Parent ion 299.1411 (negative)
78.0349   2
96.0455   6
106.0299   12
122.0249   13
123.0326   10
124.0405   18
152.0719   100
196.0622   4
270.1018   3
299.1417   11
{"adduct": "[M-H]-", "formula": "C17H20N2O3", "fragments": "152.0719 C8H10NO2-, 124.0405 C6H6NO2-, 123.0326 C6H5NO2-, 122.0249 C6H4NO2-, 106.0299 C6H4NO-, 96.0455 C5H6NO-", "smiles": "CCOc1cn(C)c(C(=O)Nc2ccccc2CC)cc1=O", "instrument": "Orbitrap ID-X", "collision_energy": "NCE 30"}
